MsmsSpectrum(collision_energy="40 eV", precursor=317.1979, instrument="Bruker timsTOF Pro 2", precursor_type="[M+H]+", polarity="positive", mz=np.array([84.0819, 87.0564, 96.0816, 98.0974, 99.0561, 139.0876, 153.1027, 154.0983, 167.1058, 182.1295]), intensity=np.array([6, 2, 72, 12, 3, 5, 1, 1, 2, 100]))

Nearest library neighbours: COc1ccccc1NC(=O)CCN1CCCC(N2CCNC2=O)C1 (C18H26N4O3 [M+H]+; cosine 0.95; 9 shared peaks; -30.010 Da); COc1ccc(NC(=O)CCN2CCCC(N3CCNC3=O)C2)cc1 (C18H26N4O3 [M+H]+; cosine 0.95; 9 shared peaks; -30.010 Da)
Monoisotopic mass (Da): 316.1899
Determine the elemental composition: C17H24N4O2
Write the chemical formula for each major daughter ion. 182.1295 C9H16N3O+; 139.0876 C7H11N2O+; 98.0974 C6H12N+; 96.0816 C6H10N+; 84.0819 C5H10N+
Groups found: amide, tertiary amine, urea, benzene ring, piperidine
Elucidated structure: C1CNC(=O)N1C1CCCN(CCC(=O)Nc2ccccc2)C1
What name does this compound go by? 3-[3-(2-oxoimidazolidin-1-yl)piperidin-1-yl]-N-phenylpropanamide
